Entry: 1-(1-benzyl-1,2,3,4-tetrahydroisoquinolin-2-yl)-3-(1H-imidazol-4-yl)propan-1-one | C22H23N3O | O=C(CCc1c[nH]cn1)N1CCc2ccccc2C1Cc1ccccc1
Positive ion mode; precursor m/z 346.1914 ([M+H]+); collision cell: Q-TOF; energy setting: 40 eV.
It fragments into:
123.056;100% / 81.046;52% / 91.055;39% / 95.061;26% / 129.070;21% / 224.145;19% / 207.118;18% / 132.081;11% / 179.086;2% / 178.079;2%
CCS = 184.6
